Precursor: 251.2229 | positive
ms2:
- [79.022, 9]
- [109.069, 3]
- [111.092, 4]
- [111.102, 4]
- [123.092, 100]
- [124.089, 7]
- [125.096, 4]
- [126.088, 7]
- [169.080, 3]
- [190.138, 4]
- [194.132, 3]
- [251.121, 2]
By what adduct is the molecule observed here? [M+H]+
neutral_monoisotopic_mass: 250.2157
Neutral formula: C14H26N4
Fragment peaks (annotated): 125.096 C6H11N3+, 124.089 C6H10N3+, 123.092 C7H11N2+, 111.092 C6H11N2+
Resolved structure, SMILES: CCN1CCC(CNCc2c(C)nn(C)c2C)C1
Name: [(1-ethylpyrrolidin-3-yl)methyl][(1,3,5-trimethyl-1H-pyrazol-4-yl)methyl]amine
Which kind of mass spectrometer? Bruker timsTOF Pro 2
Energy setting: 20 eV
CCS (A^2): 156.9
